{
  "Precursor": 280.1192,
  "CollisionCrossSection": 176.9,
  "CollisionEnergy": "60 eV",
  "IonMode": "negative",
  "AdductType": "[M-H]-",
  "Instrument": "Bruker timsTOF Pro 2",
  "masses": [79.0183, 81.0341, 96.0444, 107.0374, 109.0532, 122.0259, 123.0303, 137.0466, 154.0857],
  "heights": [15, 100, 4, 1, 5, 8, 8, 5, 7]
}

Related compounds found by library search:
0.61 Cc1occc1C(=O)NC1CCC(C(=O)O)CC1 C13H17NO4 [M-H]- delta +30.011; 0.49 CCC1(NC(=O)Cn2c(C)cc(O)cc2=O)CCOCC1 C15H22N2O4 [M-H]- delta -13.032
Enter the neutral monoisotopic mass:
281.1263
Which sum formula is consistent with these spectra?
C14H19NO5
What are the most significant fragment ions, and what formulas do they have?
154.0857 C8H12NO2-, 122.0259 C6H4NO2-, 109.0532 C6H7NO-, 96.0444 C5H6NO-, 81.0341 C5H5O-, 79.0183 C5H3O-
Candidate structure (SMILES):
Cc1occc1C(=O)NCC1(CC(=O)O)CCOCC1
Identify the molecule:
2-(4-{[(2-methylfuran-3-yl)formamido]methyl}oxan-4-yl)acetic acid
